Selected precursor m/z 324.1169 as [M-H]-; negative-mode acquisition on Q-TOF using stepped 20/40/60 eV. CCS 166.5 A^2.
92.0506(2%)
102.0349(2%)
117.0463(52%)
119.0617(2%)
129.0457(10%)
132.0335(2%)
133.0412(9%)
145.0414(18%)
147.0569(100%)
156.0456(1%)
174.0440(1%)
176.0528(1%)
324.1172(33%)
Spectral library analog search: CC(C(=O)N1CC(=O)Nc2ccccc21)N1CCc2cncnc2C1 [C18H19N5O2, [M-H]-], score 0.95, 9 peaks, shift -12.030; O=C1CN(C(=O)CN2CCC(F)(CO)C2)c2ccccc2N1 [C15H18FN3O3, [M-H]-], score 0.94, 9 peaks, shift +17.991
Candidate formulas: C15H17F2N3O3 (+1.2 ppm), C20H20ClNO (+2.6 ppm), C8H14F3N9O2 (+5.9 ppm), C15H17F6N (-7.2 ppm); 47 CHNOPSFCl formulas within 10 ppm
What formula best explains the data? C15H17F2N3O3
Determine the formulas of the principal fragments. 147.0569 C8H7N2O-, 133.0412 C7H5N2O-, 129.0457 C8H5N2-, 117.0463 C7H5N2-
What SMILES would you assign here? O=C1CN(C(=O)CN2CC(F)(F)CC2CO)c2ccccc2N1
Substance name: 4-{2-[4,4-difluoro-2-(hydroxymethyl)pyrrolidin-1-yl]acetyl}-1,2,3,4-tetrahydroquinoxalin-2-one
